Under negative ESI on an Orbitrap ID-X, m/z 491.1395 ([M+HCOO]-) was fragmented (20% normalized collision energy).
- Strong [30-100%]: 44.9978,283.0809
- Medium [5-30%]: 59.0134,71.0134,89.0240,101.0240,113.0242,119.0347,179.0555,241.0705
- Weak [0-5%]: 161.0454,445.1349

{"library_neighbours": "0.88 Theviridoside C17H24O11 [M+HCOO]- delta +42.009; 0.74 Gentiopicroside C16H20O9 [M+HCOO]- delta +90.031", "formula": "C19H26O12", "fragments": "283.0809 C13H15O7-, 179.0555 C6H11O6-, 89.0240 C3H5O3-, 59.0134 C2H3O2-, 44.9978 CHO2-", "class": "Lipids and lipid-like molecules > Prenol lipids > Terpene glycosides", "np_class": "Terpenoids / Monoterpenoids / Iridoids monoterpenoids", "smiles": "COC(=O)C1=COC(OC2OC(CO)C(O)C(O)C2O)C2C(COC(C)=O)=CC(O)C12", "name": "Daphylloside", "main_family": "Rubiaceae"}
